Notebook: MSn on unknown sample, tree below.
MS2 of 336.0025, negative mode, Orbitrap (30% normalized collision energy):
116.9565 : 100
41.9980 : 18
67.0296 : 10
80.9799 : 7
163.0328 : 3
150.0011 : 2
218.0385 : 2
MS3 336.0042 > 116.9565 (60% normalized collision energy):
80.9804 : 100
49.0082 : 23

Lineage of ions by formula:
C14H11ClN3OS2- -(C10H9N3OS)-> C4H2ClS-
ADDUCT	[M-H]-
FORMULA	C14H12ClN3OS2
SMILES	c1ccc(C(CNC(=O)c2ccc(Cl)s2)n2cccn2)s1
